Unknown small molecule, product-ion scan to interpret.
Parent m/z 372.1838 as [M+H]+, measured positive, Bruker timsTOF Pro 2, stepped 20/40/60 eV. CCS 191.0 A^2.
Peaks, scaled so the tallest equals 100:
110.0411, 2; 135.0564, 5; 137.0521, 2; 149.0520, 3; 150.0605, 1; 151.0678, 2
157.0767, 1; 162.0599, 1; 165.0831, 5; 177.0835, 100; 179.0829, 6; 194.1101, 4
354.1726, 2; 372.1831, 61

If [M+H]+ is correct, the neutral compound is 372.1838 - 1.0073 = 371.1765 Da.
55 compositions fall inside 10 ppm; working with C19H22FN5O2 (+2.1 ppm; RDBE 11).
Subformula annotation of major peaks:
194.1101 C10H13FN3+, loss of C9H10N2O2
179.0829 C9H11N2O2+, loss of C10H12FN3
177.0835 C10H10FN2+, loss of C9H13N3O2
165.0831 C9H10FN2+, loss of C10H13N3O2
149.0520 C8H6FN2+, loss of C11H17N3O2
Record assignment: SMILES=CC1Cc2c(C(=O)NCCc3nc4c(F)cccc4n3C)n[nH]c2C(C)O1; formula=C19H22FN5O2
